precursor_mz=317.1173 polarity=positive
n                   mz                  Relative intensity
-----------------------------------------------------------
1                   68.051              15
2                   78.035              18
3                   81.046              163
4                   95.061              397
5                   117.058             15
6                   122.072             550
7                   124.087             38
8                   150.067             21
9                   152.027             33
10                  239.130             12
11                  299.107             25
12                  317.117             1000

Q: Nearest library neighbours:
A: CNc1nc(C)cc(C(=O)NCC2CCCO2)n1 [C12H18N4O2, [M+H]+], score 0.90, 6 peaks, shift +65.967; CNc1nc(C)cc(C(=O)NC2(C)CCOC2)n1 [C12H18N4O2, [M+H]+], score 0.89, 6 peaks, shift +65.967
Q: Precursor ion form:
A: [M+H]+
Q: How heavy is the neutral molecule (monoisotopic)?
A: 316.1091
Q: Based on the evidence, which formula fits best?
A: C16H17ClN4O
Q: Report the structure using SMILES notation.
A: CNc1nc(C)cc(C(=O)N2c3ccc(Cl)cc3CC2C)n1
Q: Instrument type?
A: Bruker timsTOF Pro 2
Q: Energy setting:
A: stepped 20/40/60 eV
Q: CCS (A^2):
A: 181.3
